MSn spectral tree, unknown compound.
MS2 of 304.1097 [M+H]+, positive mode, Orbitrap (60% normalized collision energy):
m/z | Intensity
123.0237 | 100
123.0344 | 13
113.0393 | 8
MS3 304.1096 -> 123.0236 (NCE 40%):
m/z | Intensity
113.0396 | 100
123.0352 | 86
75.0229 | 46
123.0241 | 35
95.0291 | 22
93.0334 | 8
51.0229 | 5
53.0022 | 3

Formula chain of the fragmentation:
C15H15FN3O3+ -(C8H11N3O2)-> C7H4FO+
Q: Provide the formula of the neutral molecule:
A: C15H14FN3O3
Q: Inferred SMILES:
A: COC(=O)c1n[nH]c2c1CN(C(=O)c1ccccc1F)CC2
